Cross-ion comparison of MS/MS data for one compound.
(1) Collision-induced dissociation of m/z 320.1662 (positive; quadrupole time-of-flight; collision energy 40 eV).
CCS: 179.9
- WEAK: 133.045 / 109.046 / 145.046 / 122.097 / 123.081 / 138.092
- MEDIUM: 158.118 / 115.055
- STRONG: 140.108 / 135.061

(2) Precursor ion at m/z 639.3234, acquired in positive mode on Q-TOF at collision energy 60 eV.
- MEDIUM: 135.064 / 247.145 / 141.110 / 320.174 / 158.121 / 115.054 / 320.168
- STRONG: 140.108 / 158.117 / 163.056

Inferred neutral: 319.1589 from 320.1662 as [M+H]+, 319.1581 from 639.3234 as [2M+H]+
- Formula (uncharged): C18H22FNO3
- Note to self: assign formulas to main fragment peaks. from the [2M+H]+ precursor, 163.056 C10H8FO+, 158.117 C8H16NO2+, 140.108 C8H14NO+, 115.054 C9H7+
- Top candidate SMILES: O=C(O)CCC1CCCCN1C(=O)CC=Cc1ccc(F)cc1
